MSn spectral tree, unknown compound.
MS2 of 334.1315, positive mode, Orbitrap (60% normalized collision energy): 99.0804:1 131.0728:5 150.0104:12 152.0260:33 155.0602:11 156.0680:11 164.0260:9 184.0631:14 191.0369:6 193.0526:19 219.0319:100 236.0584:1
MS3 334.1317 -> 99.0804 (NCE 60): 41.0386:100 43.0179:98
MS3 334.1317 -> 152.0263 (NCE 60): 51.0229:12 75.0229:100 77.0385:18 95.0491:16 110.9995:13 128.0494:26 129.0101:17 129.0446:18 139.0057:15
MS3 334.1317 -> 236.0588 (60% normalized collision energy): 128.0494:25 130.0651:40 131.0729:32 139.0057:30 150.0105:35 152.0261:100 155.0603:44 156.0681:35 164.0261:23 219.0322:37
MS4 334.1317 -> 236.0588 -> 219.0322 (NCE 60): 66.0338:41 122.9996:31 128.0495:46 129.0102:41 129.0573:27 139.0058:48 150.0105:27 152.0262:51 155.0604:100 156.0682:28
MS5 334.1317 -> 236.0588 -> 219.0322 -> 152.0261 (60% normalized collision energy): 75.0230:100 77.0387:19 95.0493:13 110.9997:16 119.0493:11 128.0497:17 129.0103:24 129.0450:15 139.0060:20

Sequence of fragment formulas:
C17H21ClN3O2+ -(C11H10ClN3O)-> C6H11O+
C17H21ClN3O2+ -(C6H10O)-> C11H11ClN3O+ -(H3N)-> C11H8ClN2O+
Q: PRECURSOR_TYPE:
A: [M+H]+
Q: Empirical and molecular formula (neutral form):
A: C17H20ClN3O2
Q: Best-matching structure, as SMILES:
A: Cc1c(C(=O)NC2(C)CCOCC2)cnn1-c1ccccc1Cl
